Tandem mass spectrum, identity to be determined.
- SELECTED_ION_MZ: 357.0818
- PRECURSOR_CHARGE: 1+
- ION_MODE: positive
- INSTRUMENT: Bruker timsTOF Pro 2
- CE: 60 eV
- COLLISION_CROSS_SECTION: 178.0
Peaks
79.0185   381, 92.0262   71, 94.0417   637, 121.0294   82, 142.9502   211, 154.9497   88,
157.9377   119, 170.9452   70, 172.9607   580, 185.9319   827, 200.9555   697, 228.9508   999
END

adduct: [M+H]+
formula: C15H21BrN2O3
smiles: CCOc1c(Br)cc(C(=O)N2CCC(N)CC2)cc1OC
name: 1-(3-bromo-4-ethoxy-5-methoxybenzoyl)piperidin-4-amine
